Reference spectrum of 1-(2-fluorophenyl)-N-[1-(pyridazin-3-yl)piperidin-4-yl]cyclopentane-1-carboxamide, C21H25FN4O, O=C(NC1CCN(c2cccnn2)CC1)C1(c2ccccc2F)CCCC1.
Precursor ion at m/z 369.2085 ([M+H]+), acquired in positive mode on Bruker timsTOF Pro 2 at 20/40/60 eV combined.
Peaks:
mz = [369.2091, 109.0451, 163.0922, 179.1294, 108.0560, 162.1029]
intensity = [100, 92, 48, 19, 16, 11]
ion = ["C21H26FN4O+", "C7H6F+", "C11H12F+", "C9H15N4+", "C5H6N3+", "C9H12N3+"]
